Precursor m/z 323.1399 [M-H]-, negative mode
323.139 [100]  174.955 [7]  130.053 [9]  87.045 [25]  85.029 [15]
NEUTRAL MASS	324.1474
CANDIDATE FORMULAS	C19H20N2O3 (-0.7 ppm), C15H24F3O2P (+1.8 ppm), C12H26ClN4O2P (-3.1 ppm), C14H29ClN2S2 (+3.4 ppm), C19H23ClF2 (+4.8 ppm); 21 CHNOPSFCl formulas within 5 ppm
FORMULA	C19H20N2O3
FRAGMENTS	130.053 C8H6N2-, 87.045 C4H7O2-, 85.029 C4H5O2-
CLASS	Indazoles
SMILES	c12ccccc1c(COC(C)(C)C(=O)O)nn2Cc1ccccc1
NAME	Bindarit
INSTRUMENT	Orbitrap ID-X
COLLISION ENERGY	stepped or merged NCE 20/30/60
